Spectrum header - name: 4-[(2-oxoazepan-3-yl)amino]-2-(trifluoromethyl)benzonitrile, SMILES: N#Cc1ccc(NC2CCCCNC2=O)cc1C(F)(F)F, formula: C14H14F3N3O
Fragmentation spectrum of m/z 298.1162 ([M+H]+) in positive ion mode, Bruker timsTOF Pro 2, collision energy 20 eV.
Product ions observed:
mz = np.array([298.117,270.123,253.095,84.082])
intensity = np.array([0.43,0.11,1.00,0.38])
ann = ["C14H15F3N3O+","C13H15F3N3+","C13H12F3N2+","C5H10N+"]
